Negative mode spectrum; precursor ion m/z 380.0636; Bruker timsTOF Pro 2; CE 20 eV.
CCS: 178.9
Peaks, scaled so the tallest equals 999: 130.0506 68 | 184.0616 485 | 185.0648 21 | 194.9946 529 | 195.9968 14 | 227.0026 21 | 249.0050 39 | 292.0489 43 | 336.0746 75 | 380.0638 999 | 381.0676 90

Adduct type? [M-H]-
Formula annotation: C14H15ClF3N3O4
Annotation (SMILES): O=C(O)C1CN(C(=O)CCNc2ncc(C(F)(F)F)cc2Cl)CCO1
Name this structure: 4-(3-{[3-chloro-5-(trifluoromethyl)pyridin-2-yl]amino}propanoyl)morpholine-2-carboxylic acid
